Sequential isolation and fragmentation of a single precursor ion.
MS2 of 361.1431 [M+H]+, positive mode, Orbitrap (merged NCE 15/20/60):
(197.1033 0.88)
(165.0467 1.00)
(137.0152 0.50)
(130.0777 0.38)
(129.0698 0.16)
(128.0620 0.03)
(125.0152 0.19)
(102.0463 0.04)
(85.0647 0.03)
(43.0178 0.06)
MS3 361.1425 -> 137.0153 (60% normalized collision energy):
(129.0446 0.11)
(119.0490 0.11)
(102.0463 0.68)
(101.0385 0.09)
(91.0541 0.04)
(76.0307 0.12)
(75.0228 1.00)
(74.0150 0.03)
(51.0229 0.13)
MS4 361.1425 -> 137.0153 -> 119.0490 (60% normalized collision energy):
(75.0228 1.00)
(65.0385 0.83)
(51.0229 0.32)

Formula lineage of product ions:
C18H22ClN4O2+ -(C10H16N4O2)-> C8H6Cl+
- Proposed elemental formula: C18H21ClN4O2
- Resolved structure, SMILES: CC1(Cn2cc(C(=O)NC3(c4ccc(Cl)cc4)CCC3)nn2)COC1
